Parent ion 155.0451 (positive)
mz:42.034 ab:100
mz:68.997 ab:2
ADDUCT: [M+H]+
NEUTRAL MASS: 154.0378
FORMULA: C6H6N2O3
SMILES: Cn1cnc(C(=O)O)cc1=O
INSTRUMENT: Orbitrap ID-X
COLLISION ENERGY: 60% (normalized)
